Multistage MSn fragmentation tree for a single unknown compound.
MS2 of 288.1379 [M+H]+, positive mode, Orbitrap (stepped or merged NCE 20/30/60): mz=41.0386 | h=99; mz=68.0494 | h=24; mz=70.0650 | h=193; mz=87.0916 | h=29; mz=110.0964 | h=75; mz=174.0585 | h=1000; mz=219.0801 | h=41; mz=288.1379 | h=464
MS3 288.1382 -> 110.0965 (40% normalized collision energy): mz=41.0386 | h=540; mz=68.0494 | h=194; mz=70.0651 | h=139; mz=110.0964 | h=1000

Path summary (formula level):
C12H22N3O3S+ -(C5H10N2O3S)-> C7H12N+
FORMULA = C12H21N3O3S
SMILES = O=C(C1CCCN1S(=O)(=O)C1CC1)N1CCNCC1
